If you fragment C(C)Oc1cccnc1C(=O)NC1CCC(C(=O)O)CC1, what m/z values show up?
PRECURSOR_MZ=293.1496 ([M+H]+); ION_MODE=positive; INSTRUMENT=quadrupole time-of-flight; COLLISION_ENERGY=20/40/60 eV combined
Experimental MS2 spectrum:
LOW: 79.0546 [C6H7+] / 168.0663 [C8H10NO3+]
MID: 77.0390 [C6H5+] / 78.0342 [C5H4N+] / 81.0704 [C6H9+] / 94.0294 [C5H4NO+] / 94.0658 [C6H8N+] / 104.0502 [C7H6N+] / 121.0405 [C6H5N2O+] / 132.0453 [C8H6NO+] / 149.0716 [C8H9N2O+] / 167.0822 [C8H11N2O2+] / 275.1388 [C15H19N2O3+]
HIGH: 122.0609 [C7H8NO+] / 150.0557 [C8H8NO2+] / 293.1499 [C15H21N2O4+]
Ion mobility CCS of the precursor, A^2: 167.1
